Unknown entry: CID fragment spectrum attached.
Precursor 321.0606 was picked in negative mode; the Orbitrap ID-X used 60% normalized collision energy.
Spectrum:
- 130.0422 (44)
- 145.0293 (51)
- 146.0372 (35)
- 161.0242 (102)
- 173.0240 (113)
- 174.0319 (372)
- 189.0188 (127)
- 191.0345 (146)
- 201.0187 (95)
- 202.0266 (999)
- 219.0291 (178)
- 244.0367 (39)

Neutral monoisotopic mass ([M-H]-): 321.0606 + 1.0073 = 322.0679 Da
Candidates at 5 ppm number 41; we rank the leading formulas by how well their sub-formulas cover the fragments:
C9H15N4O7P +0.1 ppm, 100%
C15H14O8 -3.1 ppm, 100%
C13H16F2O5S -2.4 ppm, 95%
C16H15FO4S +1.1 ppm, 92%
C11H16ClFN4O2S +3.8 ppm, 88%
Candidate C15H14O8 preferred (-3.1 ppm, RDBE 9); candidates such as C9H15N4O7P achieve the same coverage only with more heteroatom kinds.
Which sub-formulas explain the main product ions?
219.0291 C11H7O5-, loss of C4H6O3
202.0266 C11H6O4-, loss of C4H7O4
191.0345 C10H7O4-, loss of C5H6O4
189.0188 C10H5O4-, loss of C5H8O4
174.0319 C10H6O3-, loss of C5H7O5
173.0240 C10H5O3-, loss of C5H8O5
161.0242 C9H5O3-, loss of C6H8O5
All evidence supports C15H14O8 with the connectivity COC(=O)c1c(O)c(O)cc2oc3c(c(=O)c12)COC(C)(O)C3.
Assign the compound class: 1-benzopyrans
